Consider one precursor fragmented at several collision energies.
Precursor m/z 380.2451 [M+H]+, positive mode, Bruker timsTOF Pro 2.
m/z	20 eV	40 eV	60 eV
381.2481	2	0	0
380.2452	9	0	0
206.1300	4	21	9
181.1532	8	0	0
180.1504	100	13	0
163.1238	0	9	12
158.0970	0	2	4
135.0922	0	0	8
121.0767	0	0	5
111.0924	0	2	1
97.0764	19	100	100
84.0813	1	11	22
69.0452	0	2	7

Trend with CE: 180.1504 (C10H18N3+) dominant early, 97.0764 (C5H9N2+) dominant late.
- Which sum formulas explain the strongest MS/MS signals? 206.1300 C11H16N3O+; 180.1504 C10H18N3+; 163.1238 C10H15N2+; 97.0764 C5H9N2+; 84.0813 C5H10N+
- Neutral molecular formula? C22H29N5O
- Output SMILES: CCn1ccnc1C1CCCCN1C(=O)NCCc1c[nH]c2cc(C)ccc12
